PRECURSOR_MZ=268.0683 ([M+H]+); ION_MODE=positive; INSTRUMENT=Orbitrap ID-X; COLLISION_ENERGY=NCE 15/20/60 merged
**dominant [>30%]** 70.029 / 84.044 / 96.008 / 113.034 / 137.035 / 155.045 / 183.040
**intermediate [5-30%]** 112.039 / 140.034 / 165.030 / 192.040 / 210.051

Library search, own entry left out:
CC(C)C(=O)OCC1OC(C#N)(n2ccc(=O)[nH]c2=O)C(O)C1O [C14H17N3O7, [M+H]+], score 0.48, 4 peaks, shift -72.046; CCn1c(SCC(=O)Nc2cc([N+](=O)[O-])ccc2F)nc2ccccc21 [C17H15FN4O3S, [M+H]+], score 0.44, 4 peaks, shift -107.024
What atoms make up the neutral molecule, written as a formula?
C9H9N5O5
Write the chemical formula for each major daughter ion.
183.040 C7H7N2O4+; 155.045 C6H7N2O3+; 137.035 C6H5N2O2+; 113.034 C4H5N2O2+; 96.008 C4H2NO2+
How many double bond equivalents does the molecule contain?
8
Annotation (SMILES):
[N-]=[N+]=NC1(CO)OC2C(Oc3nc(=O)ccn32)C1O
